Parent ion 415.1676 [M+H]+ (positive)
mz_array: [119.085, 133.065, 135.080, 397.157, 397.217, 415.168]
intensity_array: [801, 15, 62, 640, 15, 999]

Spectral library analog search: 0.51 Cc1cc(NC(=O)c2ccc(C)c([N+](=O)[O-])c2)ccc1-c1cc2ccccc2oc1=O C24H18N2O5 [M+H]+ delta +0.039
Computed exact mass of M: 414.1589
Which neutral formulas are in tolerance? C22H29ClF2OS (+1.8 ppm), C14H28ClFN6O3S (-3.1 ppm), C19H28Cl2N4O2 (+3.4 ppm); 82 CHNOPSFCl formulas within 5 ppm
Neutral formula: C19H28Cl2N4O2
Write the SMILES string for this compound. Cn1c(CCCCCCC(=O)NO)nc2cc(N(CCCl)CCCl)ccc21
Name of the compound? Tinostamustine
MS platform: Orbitrap ID-X
Energy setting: NCE 20
